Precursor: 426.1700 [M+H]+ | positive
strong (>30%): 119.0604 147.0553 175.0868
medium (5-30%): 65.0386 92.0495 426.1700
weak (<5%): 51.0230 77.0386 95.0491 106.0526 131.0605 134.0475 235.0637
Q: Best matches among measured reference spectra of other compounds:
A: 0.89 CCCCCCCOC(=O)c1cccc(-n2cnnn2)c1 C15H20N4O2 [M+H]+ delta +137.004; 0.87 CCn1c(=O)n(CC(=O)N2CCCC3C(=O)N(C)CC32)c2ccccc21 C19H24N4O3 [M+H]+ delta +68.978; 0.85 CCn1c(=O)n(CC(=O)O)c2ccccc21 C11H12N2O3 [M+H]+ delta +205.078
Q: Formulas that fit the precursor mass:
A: C12H27N9O4S2 (0.0 ppm), C15H30ClF2NO8 (-0.2 ppm), C22H24ClN5O2 (+2.0 ppm), C15H31F3NO5PS (+3.4 ppm), C21H32NO2PS2 (+3.6 ppm); 81 CHNOPSFCl formulas within 5 ppm
Q: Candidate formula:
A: C22H24ClN5O2
Q: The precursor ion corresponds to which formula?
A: C22H25ClN5O2+
Q: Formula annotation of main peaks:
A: 175.0868 C10H11N2O+; 147.0553 C8H7N2O+; 119.0604 C7H7N2+; 65.0386 C5H5+
Q: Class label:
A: Organoheterocyclic compounds / Benzimidazoles
Q: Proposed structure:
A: c1(Cl)ccc2c(c1)[nH]c(=O)n2C1CCN(CCCn2c(=O)[nH]c3ccccc32)CC1
Q: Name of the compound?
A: domperidone
Q: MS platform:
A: Orbitrap ID-X, MSn scans merged into one pseudo-MS2
Q: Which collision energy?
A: NCE 20/40/45/60 merged
